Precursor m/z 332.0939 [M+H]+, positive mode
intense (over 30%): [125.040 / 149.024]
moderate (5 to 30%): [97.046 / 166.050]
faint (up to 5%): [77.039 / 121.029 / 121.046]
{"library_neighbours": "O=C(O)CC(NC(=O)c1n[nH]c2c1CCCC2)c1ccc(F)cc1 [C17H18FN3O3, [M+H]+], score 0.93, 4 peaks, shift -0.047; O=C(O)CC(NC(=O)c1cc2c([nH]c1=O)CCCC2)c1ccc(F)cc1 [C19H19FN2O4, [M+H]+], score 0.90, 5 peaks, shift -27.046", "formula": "C17H14FNO5", "precursor_ion": "C17H15FNO5+", "fragments": "166.050 C8H8NO3+, 149.024 C8H5O3+, 97.046 C6H6F+", "smiles": "O=C(O)CC(NC(=O)c1cccc2c1OCO2)c1ccc(F)cc1", "instrument": "Bruker timsTOF Pro 2", "collision_energy": "40 eV", "ccs": "172.0"}
